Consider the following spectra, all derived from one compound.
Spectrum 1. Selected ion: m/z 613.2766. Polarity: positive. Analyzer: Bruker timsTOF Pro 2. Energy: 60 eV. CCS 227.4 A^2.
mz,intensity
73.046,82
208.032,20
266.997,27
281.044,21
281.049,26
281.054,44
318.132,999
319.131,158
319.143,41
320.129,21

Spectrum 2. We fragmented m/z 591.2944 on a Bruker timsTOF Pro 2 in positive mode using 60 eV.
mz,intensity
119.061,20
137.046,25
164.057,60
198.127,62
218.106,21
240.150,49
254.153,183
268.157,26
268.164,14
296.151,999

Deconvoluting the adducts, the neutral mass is 295.1437 from 613.2766 as [2M+Na]+, 295.1436 from 591.2944 as [2M+H]+.
Formula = C16H17N5O
Fragments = from the [2M+Na]+ precursor, 318.132 C16H17N5NaO+
Smiles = O=c1[nH]nc2ccc(N3CCC(c4ccccc4)CC3)nn12
